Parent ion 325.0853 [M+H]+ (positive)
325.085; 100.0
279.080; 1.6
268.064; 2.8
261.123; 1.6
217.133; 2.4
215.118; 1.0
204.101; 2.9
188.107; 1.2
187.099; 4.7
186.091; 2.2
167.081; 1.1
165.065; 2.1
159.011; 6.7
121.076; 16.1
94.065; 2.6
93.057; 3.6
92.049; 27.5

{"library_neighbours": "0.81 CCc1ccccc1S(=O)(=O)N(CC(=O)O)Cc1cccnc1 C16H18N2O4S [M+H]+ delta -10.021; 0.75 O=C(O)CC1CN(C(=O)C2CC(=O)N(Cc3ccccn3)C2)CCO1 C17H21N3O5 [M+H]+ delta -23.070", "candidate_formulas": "C14H16N2O5S (+0.1 ppm), C10H19ClF2O7 (-2.2 ppm), C11H17FN2O6S (-3.4 ppm); 46 CHNOPSFCl formulas within 5 ppm", "formula": "C14H16N2O5S", "fragments": "159.011 C6H7O3S+; 121.076 C7H9N2+; 93.057 C6H7N+; 92.049 C6H6N+", "rdbe": "8", "smiles": "Cc1cc(S(=O)(=O)N(CC(=O)O)Cc2cccnc2)c(C)o1", "instrument": "Orbitrap ID-X", "collision_energy": "NCE 20"}
